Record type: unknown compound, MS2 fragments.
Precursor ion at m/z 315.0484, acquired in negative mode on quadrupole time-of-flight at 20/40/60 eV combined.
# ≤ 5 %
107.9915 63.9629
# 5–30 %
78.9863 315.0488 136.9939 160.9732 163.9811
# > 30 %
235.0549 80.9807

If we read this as [M-H]-, the neutral should be 315.0484 + 1.0073 = 316.0557 Da.
Filtering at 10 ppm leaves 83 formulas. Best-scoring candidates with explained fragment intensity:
C11H14FN4O2PS -0.7 ppm, 100%
C12H16N2O4S2 +1.7 ppm, 100%
C7H11F3N6O3S -2.7 ppm, 97%
Result: C12H16N2O4S2 (+1.7 ppm, RDBE 6). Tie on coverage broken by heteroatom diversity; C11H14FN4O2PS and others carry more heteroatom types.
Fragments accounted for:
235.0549 C11H11N2O2S-, loss of CH4O2S
163.9811 C7H2NO2S-, loss of C5H13NO2S
160.9732 C5H5O2S2-, loss of C7H10N2O2
136.9939 C6H3NOS-, loss of C6H12NO3S
107.9915 C5H2NS-, loss of C7H13NO4S
80.9807 C4HS-, loss of C8H14N2O4S
78.9863 CH3O2S-, loss of C11H12N2O2S
63.9629 O2S-, loss of C12H15N2O2S
Conclusion: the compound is CS(=O)(=O)c1cc(C(=O)NCC(=O)N2CCCC2)cs1, formula C12H16N2O4S2.
